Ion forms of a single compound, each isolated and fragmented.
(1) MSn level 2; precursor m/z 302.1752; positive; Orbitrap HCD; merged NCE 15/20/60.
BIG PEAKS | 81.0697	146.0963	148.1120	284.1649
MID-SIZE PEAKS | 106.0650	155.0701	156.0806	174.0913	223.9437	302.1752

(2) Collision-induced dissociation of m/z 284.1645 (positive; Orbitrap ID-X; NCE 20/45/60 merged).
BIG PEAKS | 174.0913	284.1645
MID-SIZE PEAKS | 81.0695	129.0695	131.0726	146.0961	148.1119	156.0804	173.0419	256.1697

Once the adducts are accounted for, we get 301.1679 from 302.1752 as [M+H]+; 301.1678 from 284.1645 as [M+H-H2O]+.
formula	C18H23NO3
fragments	from the [M+H-H2O]+ precursor, 256.1697 C17H22NO+, 174.0913 C11H12NO+, 156.0804 C11H10N+, 146.0961 C10H12N+, 81.0695 C6H9+
name	2-(5,6,7,8-tetrahydronaphthalen-1-ylcarbamoyl)cyclohexanecarboxylic acid
smiles	O=C(O)C1CCCCC1C(=O)Nc1cccc2c1CCCC2
